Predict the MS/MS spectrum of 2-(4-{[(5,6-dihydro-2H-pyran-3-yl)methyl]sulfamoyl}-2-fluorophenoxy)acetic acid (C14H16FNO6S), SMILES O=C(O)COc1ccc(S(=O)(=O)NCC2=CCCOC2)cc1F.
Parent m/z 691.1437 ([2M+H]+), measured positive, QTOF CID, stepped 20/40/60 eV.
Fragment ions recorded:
94.066,45%
97.066,100% [C6H9O+]
221.102,47%
